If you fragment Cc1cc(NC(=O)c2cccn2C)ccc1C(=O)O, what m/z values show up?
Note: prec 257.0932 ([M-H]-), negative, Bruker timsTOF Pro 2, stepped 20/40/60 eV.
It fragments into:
+++ > 30 %: 257.0938 [C14H13N2O3-]; 213.1033 [C13H13N2O-]. ++ 5–30 %: 132.0457 [C8H6NO-]; 80.0506 [C5H6N-]. + ≤ 5 %: 176.0354 [C9H6NO3-].
Ion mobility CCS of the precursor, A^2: 161.2
